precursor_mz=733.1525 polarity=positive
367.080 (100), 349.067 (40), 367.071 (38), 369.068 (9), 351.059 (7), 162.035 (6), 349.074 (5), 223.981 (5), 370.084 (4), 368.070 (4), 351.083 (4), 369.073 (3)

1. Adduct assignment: [2M+H]+
2. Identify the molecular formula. C16H18N2O4S2
3. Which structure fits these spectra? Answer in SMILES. O=C(O)CC1CCCN(S(=O)(=O)c2csc(-c3ccccc3)n2)C1
4. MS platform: Bruker timsTOF Pro 2
5. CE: 40 eV
